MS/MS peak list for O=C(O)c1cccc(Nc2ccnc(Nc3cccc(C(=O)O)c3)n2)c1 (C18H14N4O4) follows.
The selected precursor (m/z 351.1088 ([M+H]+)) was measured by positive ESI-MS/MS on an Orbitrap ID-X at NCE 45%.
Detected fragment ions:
DOMINANT: 305.103 [C17H13N4O2+]
INTERMEDIATE: 128.049,172.039,189.066,249.113,259.098 [C16H11N4+],261.113 [C16H13N4+],277.108 [C16H13N4O+],333.098 [C18H13N4O3+],351.108 [C18H15N4O4+]
MINOR: 158.071,334.082 [C18H12N3O4+]
